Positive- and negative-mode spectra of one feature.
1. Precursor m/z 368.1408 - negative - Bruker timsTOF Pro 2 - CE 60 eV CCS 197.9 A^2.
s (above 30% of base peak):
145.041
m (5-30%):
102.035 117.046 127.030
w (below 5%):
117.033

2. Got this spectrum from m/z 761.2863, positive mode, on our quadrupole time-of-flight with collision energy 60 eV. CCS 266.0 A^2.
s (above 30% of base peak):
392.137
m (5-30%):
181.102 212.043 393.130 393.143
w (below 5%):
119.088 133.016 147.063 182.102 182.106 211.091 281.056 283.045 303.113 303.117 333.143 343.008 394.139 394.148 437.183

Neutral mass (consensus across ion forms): 369.1481 from 368.1408 as [M-H]-; 369.1485 from 761.2863 as [2M+Na]+
Q: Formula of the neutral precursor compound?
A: C23H19N3O2
Q: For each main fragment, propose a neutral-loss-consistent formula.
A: from the [M-H]- precursor, 145.041 C8H5N2O-, 127.030 C8H3N2-, 117.046 C7H5N2-
Q: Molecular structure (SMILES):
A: CC(NC(=O)c1n[nH]c(=O)c2ccccc12)(c1ccccc1)c1ccccc1
